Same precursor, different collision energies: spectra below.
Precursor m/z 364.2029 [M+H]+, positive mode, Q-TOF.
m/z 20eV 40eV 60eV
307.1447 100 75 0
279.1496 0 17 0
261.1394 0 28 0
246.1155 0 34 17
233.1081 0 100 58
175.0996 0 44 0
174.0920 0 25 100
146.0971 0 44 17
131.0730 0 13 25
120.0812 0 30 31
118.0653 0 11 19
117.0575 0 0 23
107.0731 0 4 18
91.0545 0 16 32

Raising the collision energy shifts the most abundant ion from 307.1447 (C19H19N2O2+) to 174.0920 (C11H12NO+).
1. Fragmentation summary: 307.1447 C19H19N2O2+, 279.1496 C18H19N2O+, 261.1394 C18H17N2+, 246.1155 C17H14N2+, 233.1081 C16H13N2+, 175.0996 C11H13NO+, 174.0920 C11H12NO+, 146.0971 C10H12N+
2. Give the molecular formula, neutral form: C22H25N3O2
3. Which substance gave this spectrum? N-cyclopropyl-4-methyl-3-{[1-(4-methylphenyl)-2-oxopyrrolidin-3-yl]amino}benzamide
4. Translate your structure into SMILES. c1(N2CCC(Nc3cc(C(=O)NC4CC4)ccc3C)C2=O)ccc(C)cc1
